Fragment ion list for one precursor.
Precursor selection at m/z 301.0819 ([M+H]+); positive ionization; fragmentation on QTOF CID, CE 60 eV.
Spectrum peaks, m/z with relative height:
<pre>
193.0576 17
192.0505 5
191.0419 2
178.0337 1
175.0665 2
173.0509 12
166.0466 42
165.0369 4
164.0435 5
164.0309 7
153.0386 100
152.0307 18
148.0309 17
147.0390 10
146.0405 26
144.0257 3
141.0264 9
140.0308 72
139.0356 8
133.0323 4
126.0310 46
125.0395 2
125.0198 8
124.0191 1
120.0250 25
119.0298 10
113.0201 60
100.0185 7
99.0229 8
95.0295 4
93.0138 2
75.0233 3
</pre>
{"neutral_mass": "300.0744", "precursor_ion": "C13H15F2N2O2S+", "fragments": "193.0576 C10H7F2N2+; 146.0405 C9H5FN+; 113.0201 C6H3F2+", "formula": "C13H14F2N2O2S", "rdbe": "7", "groups": "methoxy, benzene ring, pyrazole, aryl fluoride", "smiles": "COCCS(=O)Cc1ccn(-c2ccc(F)cc2F)n1"}
